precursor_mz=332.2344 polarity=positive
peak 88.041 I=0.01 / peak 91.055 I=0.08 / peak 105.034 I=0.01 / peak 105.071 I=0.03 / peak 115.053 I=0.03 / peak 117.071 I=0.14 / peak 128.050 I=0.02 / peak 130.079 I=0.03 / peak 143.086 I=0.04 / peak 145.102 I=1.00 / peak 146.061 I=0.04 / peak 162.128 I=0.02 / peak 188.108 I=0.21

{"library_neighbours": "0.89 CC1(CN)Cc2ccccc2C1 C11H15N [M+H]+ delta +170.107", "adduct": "[M+H]+", "candidate_formulas": "C19H29N3O2 (+3.5 ppm), C9H27F2N9O2 (+4.7 ppm), C16H33N3O2S (-6.7 ppm), C14H29F4N3O (+7.4 ppm), C12H26FN9O (+8.1 ppm); 13 CHNOPSFCl formulas within 10 ppm", "formula": "C19H29N3O2", "diagnostic_ions": "91.055 = benzyl/tropylium", "rdbe": "7", "smiles": "CCC(C)NC(=O)C(C)NC(=O)N1CC(c2ccccc2)CC1C", "name": "N-(butan-2-yl)-2-[(2-methyl-4-phenylpyrrolidine-1-carbonyl)amino]propanamide", "instrument": "Bruker timsTOF Pro 2", "collision_energy": "40 eV"}
